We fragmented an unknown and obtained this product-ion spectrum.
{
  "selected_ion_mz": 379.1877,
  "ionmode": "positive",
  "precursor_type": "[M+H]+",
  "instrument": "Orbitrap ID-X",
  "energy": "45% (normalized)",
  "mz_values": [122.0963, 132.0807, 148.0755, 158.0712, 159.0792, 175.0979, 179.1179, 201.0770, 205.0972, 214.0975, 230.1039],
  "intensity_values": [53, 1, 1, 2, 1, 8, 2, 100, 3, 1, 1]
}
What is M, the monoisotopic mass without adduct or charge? 378.1804. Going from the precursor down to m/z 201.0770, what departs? C10H14N2O. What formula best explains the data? C20H22N6O2. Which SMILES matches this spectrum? Cc1cccc(C)c1NC(=O)CNC(=O)NCc1ccnc(-n2ccnc2)c1.
